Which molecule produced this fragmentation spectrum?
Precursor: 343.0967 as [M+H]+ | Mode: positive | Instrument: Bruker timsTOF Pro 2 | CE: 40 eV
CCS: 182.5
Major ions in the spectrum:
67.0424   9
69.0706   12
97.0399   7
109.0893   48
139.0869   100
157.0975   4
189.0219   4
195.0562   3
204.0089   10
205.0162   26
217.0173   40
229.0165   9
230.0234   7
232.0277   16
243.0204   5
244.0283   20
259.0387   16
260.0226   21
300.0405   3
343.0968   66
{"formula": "C17H15ClN4O2", "groups": "nitrile, benzene ring, pyridine, aryl chloride", "smiles": "CC(C)Cc1nc(Cn2cc(C#N)c(=O)c3cc(Cl)ccc32)no1"}
